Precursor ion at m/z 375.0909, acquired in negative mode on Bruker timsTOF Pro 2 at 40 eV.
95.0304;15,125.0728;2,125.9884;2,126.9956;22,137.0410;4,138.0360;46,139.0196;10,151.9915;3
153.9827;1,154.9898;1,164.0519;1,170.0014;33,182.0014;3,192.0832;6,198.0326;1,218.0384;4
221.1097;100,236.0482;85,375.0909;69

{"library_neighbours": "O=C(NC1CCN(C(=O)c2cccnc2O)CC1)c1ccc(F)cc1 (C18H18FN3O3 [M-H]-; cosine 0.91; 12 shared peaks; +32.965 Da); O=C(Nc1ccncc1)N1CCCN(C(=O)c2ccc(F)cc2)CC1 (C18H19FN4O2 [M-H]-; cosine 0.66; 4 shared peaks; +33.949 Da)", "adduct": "[M-H]-", "neutral_mass": "376.0990", "candidate_formulas": "C17H14F2N4O4 (-0.4 ppm), C19H18ClFN2O3 (-2.2 ppm), C11H23Cl2FN6OS (-8.9 ppm); 150 CHNOPSFCl formulas within 10 ppm", "formula": "C19H18ClFN2O3", "fragments": "236.0482 C12H11ClNO2-, 221.1097 C12H14FN2O-, 192.0832 C11H11FNO-, 170.0014 C7H5ClNO2-, 138.0360 C7H5FNO-, 137.0410 C8H6FO-, 126.9956 C6H4ClO-, 95.0304 C6H4F-", "smiles": "O=C(NC1CCN(C(=O)c2cc(Cl)ccc2O)CC1)c1ccc(F)cc1"}
